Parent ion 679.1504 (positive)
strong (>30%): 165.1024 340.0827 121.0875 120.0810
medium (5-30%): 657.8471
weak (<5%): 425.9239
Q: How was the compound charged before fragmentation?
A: [2M+H]+
Q: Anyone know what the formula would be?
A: C14H17N3O3S2
Q: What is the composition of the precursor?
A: C28H35N6O6S4+
Q: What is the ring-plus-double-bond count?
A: 8
Q: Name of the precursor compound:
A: 4-(dimethylamino)-N-[(5-sulfamoylthiophen-2-yl)methyl]benzamide
Q: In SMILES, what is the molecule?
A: c1(CNC(=O)c2ccc(N(C)C)cc2)ccc(S(N)(=O)=O)s1
Q: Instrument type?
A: Bruker timsTOF Pro 2
Q: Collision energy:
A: 60 eV
Q: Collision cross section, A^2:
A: 288.1
